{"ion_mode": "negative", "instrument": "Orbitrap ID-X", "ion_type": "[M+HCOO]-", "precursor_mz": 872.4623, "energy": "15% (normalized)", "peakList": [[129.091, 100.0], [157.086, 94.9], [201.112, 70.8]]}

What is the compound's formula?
C42H69NO15
SMILES:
COC1C(OC(C)=O)CC(=O)OC(C)CC=CC=CC(O)C(C)CC(CC=O)C1OC1OC(C)C(OC2CC(C)(O)C(OC(=O)CC(C)C)C(C)O2)C(N(C)C)C1O
Compound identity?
josamycin
